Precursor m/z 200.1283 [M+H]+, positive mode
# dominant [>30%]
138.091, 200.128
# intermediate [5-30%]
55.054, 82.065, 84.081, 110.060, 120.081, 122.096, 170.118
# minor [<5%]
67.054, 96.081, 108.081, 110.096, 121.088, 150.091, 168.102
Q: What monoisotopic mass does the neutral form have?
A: 199.1208
Q: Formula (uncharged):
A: C10H17NO3
Q: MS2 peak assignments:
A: 170.118 C9H16NO2+; 138.091 C8H12NO+; 120.081 C8H10N+
Q: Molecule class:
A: Organoheterocyclic compounds > Quinuclidines > Quinuclidones
Q: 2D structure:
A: COCC1(CO)C(=O)C2CCN1CC2
Q: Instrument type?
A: Orbitrap ID-X
Q: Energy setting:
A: stepped or merged NCE 20/45/60
